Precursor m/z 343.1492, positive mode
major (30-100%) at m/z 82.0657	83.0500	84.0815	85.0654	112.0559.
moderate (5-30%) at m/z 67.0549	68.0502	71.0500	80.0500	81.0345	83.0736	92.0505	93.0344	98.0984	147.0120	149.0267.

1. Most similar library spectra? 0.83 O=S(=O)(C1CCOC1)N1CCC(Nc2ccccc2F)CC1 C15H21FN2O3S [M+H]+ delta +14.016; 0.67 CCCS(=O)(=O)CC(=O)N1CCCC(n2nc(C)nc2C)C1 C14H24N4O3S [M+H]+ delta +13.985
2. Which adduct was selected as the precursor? [M+H]+
3. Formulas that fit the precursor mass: C16H23FN2O3S (+1.7 ppm), C19H19F5 (+3.6 ppm), C19H22N2O2S (+5.0 ppm), C18H24ClFO3 (+6.2 ppm), C10H22N4O9 (+9.5 ppm); 63 CHNOPSFCl formulas within 10 ppm
4. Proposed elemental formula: C16H23FN2O3S
5. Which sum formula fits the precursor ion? C16H24FN2O3S+
6. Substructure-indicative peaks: 84.0815 = tetrahydropyridinium (piperidine type)
7. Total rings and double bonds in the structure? 6
8. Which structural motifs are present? aniline nitrogen; sulfonamide; benzene ring; piperidine; aryl fluoride
9. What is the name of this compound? N-(2-fluorophenyl)-1-[(oxolan-2-yl)methanesulfonyl]piperidin-4-amine
10. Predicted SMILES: O=S(=O)(CC1CCCO1)N1CCC(Nc2ccccc2F)CC1
11. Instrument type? Bruker timsTOF Pro 2
12. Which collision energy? 60 eV
13. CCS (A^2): 174.2
